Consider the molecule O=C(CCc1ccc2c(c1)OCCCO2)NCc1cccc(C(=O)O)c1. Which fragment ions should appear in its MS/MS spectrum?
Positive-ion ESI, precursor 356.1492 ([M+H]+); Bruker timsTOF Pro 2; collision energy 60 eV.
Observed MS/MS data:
77.0399   18%; 79.0554   10%; 89.0396   3%; 91.0554   10%; 105.0344   4%;
105.0707   4%; 107.0501   13%; 115.0551   4%; 117.0712   4%; 119.0502   7%;
123.0448   13%; 133.0651   2%; 135.0451   100%; 161.0601   5%; 163.0761   18%;
165.0707   5%
